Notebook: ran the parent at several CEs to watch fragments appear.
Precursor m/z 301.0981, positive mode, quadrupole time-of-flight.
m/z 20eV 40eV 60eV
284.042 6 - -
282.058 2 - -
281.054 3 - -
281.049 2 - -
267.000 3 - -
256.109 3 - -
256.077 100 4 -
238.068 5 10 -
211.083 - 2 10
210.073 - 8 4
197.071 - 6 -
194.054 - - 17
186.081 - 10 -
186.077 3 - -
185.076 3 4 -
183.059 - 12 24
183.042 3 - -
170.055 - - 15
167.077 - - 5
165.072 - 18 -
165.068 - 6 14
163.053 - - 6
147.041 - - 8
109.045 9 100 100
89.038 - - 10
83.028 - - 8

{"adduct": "[M+H]+", "formula": "C16H13FN2O3", "smiles": "O=C(Cn1c(=O)oc2ccccc21)NCc1ccc(F)cc1"}
